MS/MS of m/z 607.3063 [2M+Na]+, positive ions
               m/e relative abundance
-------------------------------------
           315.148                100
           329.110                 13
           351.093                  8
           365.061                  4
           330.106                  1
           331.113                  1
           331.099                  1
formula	C16H21FN2O2
instrument	Bruker timsTOF Pro 2
collision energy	40 eV
ccs	247.1
